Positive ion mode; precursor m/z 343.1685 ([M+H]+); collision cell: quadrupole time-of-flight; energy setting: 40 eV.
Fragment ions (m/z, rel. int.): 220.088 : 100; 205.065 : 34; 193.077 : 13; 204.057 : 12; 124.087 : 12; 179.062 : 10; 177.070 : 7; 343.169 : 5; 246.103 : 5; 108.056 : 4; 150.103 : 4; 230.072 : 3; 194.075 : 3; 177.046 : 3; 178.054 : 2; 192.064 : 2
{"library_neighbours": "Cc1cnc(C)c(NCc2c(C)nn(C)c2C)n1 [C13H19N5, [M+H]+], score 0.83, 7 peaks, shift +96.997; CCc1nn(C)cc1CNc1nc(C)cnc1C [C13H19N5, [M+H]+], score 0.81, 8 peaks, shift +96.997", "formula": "C17H19FN6O", "rdbe": "11", "smiles": "COc1cc2c(N3CCN(c4cc(C)[nH]n4)CC3)ncnc2cc1F"}
